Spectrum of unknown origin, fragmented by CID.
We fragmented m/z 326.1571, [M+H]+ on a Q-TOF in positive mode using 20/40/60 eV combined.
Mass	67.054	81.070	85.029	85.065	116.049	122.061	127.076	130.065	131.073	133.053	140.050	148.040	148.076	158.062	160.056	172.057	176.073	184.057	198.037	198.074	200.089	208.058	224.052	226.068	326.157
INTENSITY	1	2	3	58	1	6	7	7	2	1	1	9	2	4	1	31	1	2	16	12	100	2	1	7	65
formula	C17H21F2NO3
smiles	O=C(CC1CCCCO1)N1CCCc2cc(OC(F)F)ccc21
